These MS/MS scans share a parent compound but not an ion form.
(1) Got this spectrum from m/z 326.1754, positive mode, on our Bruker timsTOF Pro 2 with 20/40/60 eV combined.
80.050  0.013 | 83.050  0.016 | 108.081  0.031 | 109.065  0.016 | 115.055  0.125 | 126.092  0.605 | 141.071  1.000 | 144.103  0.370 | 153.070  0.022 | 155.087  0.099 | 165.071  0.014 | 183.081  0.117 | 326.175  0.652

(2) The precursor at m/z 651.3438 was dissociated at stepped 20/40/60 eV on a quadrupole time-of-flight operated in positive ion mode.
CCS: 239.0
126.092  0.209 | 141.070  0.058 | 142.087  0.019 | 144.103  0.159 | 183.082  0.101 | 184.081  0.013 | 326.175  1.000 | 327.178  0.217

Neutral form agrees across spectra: 325.1681 from 326.1754 as [M+H]+; 325.1683 from 651.3438 as [2M+H]+.
formula	C20H23NO3
fragments	from the [M+H]+ precursor, 183.081 C13H11O+; 155.087 C12H11+; 144.103 C7H14NO2+; 141.071 C11H9+; 126.092 C7H12NO+
smiles	O=C(O)CC1CCCN(C(=O)CCc2cccc3ccccc23)C1
